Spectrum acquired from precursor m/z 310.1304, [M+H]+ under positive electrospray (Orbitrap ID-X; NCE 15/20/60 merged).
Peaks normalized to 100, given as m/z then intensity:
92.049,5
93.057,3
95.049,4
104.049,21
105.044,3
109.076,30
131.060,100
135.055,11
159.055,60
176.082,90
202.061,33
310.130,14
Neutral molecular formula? C16H15N5O2
Canonical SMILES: O=C(NCc1cccnc1)NCc1nccnc1-c1ccco1
